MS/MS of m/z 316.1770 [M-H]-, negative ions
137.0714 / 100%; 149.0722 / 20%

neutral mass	317.1852
formula	C16H23N5O2
precursor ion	C16H22N5O2-
fragments	149.0722 C8H9N2O-, 137.0714 C7H9N2O-
smiles	CCn1nc(C)c(C(=O)NCC2CCOC2c2cn[nH]c2)c1C
instrument	Bruker timsTOF Pro 2
collision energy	20 eV
ccs	178.3
